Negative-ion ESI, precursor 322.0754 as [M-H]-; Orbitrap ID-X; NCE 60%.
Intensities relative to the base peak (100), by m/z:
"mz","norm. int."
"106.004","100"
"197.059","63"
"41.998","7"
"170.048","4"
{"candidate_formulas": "C18H14ClN3O (+0.4 ppm), C7H19ClFN5O4S (-1.1 ppm), C16H13N5OS (-4.3 ppm); 32 CHNOPSFCl formulas within 5 ppm", "formula": "C18H14ClN3O", "name": "5-[(2-chlorobenzyl)amino]-2-(3-methylphenyl)-1,3-oxazole-4-carbonitrile", "smiles": "o1c(-c2cccc(C)c2)nc(C#N)c1NCc1ccccc1Cl"}
